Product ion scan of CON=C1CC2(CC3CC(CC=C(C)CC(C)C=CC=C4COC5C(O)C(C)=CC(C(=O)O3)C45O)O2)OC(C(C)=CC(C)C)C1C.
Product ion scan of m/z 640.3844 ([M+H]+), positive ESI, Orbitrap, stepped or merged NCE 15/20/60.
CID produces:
30-100%: 79.0538 [C6H7+],81.0695 [C6H9+],91.0539 [C7H7+],98.0597 [C5H8NO+],105.0695 [C8H9+],143.0852 [C11H11+],145.0645,166.1590 [C11H20N+],199.1117,218.1541 [C14H20NO+],416.2586,448.2846,478.2586 [C29H36NO5+],496.2687 [C29H38NO6+],498.2845 [C29H40NO6+],528.2946 [C30H42NO7+]
